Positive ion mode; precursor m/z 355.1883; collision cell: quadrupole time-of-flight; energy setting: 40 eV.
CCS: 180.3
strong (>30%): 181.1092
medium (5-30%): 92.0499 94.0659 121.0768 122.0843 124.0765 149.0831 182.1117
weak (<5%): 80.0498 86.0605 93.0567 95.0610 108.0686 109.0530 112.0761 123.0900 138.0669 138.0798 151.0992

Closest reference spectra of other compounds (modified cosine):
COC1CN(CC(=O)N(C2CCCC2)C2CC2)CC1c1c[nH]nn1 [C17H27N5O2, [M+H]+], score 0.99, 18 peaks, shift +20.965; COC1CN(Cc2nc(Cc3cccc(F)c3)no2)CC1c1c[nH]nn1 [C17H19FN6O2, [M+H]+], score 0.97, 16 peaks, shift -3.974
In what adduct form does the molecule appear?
[M+H]+
Which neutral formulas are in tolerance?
C15H23FN6O3 (-1.5 ppm), C18H22N6O2 (+1.7 ppm), C16H32Cl2N2O2 (-8.6 ppm); 52 CHNOPSFCl formulas within 10 ppm
Which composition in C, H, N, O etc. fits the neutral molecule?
C18H22N6O2
Contained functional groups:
methoxy; tertiary amine; benzene ring; pyrrolidine
Compound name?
5-{[(3S,4S)-3-methoxy-4-(1H-1,2,3-triazol-4-yl)pyrrolidin-1-yl]methyl}-3-(2-phenylethyl)-1,2,4-oxadiazole
What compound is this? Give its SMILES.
COC1CN(Cc2nc(CCc3ccccc3)no2)CC1c1c[nH]nn1
